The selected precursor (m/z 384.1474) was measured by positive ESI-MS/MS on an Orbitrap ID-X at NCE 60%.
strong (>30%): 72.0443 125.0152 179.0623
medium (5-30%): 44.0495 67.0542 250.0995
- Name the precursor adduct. [M+H]+
- Theoretical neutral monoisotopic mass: 383.1401
- Formulas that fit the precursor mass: C21H22ClN3O2 (+0.2 ppm), C15H23F2NO8 (+2.5 ppm), C18H23ClFN3O3 (-2.8 ppm), C12H26F4N3O2PS (-4.8 ppm); 50 CHNOPSFCl formulas within 5 ppm
- Which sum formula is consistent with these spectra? C21H22ClN3O2
- Which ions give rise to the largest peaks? 250.0995 C14H17ClNO+; 179.0623 C11H12Cl+; 125.0152 C7H6Cl+; 72.0443 C3H6NO+; 67.0542 C5H7+; 44.0495 C2H6N+
- Loss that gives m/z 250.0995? C7H6N2O
- Characteristic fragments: 125.0152 = chlorobenzyl
- Compound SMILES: O=C(NCCn1cc(-c2ccco2)cn1)C1(c2ccc(Cl)cc2)CCCC1
